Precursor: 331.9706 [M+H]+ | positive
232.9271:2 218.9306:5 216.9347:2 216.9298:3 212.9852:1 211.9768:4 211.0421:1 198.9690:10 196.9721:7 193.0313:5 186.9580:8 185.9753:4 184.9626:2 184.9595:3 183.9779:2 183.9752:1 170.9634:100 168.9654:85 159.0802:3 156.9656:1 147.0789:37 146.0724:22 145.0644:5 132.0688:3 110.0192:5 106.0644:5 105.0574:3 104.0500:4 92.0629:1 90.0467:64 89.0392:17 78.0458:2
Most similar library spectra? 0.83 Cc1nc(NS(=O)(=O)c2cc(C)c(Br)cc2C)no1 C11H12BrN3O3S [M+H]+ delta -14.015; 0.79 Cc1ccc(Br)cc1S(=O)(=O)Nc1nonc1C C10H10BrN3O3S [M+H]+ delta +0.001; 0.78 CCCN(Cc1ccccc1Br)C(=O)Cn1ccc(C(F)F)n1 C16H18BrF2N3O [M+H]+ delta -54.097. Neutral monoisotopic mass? 330.9626. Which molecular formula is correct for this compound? C10H10BrN3O3S. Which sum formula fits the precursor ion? C10H11BrN3O3S+. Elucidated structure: Cc1nc(NS(=O)(=O)c2ccc(C)c(Br)c2)no1. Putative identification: 3-bromo-4-methyl-N-(5-methyl-1,2,4-oxadiazol-3-yl)benzene-1-sulfonamide. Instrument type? Bruker timsTOF Pro 2. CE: 40 eV. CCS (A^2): 158.4.
